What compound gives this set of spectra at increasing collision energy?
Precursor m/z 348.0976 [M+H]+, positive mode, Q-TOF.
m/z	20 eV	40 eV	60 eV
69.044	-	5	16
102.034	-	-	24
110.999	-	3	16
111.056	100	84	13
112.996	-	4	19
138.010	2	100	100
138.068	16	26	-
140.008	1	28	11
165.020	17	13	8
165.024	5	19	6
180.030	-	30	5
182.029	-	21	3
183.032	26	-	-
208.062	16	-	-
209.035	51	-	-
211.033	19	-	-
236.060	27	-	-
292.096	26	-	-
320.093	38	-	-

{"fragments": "208.062 C11H6N5+, 180.030 C9H2N5+, 165.020 C9HN4+, 111.056 C5H7N2O+, 110.999 C6H4Cl+, 69.044 C3H5N2+", "formula": "C14H14ClN7O2", "name": "2-[5-(4-chlorophenyl)-2H-1,2,3,4-tetrazol-2-yl]-N-[1-(3-methyl-1,2,4-oxadiazol-5-yl)ethyl]acetamide", "smiles": "Cc1noc(C(C)NC(=O)Cn2nnc(-c3ccc(Cl)cc3)n2)n1"}
